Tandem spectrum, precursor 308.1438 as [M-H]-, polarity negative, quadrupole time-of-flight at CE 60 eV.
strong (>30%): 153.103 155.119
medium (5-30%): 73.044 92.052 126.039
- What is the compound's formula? C15H23N3O2S
- Annotated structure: Cc1ccc(CNC(=O)NCC(=O)NC2CCCCC2)s1
